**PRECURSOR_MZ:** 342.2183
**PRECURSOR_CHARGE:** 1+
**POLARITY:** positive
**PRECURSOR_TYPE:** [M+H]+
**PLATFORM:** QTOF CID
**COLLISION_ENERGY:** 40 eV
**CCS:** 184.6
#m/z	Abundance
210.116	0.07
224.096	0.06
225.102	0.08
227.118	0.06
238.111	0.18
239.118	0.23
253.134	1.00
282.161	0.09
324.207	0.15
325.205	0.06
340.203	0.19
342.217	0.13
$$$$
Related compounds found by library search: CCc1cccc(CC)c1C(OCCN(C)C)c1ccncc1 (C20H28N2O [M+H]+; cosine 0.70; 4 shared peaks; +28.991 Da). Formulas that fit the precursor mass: C13H27N9S (0.0 ppm), C20H27N3O2 (+2.0 ppm), C13H24FN9O (+6.6 ppm), C15H25F2N7 (-8.6 ppm); 30 CHNOPSFCl formulas within 10 ppm. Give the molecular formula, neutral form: C20H27N3O2. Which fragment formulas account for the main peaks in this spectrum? 324.207 C20H26N3O+, 282.161 C17H20N3O+, 253.134 C16H17N2O+, 239.118 C15H15N2O+, 238.111 C15H14N2O+. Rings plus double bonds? 9. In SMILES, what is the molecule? CCC(O)CN1CCC(c2nccc(-c3ccc(OC)cc3)n2)CC1.
